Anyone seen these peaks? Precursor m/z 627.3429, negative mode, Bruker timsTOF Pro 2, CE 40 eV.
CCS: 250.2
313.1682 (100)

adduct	[2M-H]-
formula	C17H22N4O2
